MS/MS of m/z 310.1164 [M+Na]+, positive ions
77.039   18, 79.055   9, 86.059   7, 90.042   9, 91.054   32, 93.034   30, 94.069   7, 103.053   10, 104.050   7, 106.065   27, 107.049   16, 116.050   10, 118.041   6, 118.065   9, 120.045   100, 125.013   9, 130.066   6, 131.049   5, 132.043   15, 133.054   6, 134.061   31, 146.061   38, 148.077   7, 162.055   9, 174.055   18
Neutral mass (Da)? 287.1270. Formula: C15H17N3O3. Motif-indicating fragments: 77.039 = phenyl. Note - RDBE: 9. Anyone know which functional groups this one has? amide, aniline nitrogen, benzene ring. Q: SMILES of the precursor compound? C(=O)(NC)C1CN(Cc2cc(C)on2)c2ccccc2O1. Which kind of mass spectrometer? Bruker timsTOF Pro 2. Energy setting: 60 eV. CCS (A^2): 167.8.
